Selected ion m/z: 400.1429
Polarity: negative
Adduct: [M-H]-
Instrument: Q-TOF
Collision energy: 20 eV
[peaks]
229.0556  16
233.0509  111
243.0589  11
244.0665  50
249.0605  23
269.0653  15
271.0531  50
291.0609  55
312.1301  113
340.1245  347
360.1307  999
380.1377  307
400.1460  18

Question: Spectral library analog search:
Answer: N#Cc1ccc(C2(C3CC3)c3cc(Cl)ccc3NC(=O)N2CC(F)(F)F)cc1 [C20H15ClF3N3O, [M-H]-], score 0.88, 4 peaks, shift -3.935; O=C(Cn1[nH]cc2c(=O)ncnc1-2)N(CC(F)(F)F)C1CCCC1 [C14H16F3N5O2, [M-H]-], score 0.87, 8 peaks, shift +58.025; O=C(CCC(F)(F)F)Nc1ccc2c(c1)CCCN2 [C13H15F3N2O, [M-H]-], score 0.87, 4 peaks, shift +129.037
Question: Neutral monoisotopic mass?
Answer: 401.1497
Question: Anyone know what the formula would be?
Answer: C17H22F3N5OS
Question: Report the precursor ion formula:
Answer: C17H21F3N5OS-
Question: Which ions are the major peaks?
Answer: 380.1377 C17H20F2N5OS-, 360.1307 C17H19FN5OS-, 340.1245 C17H18N5OS-
Question: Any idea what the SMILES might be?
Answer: CSc1nc2nc(C)c(CC(=O)N(CC(F)(F)F)C(C)C3CC3)c(C)n2n1
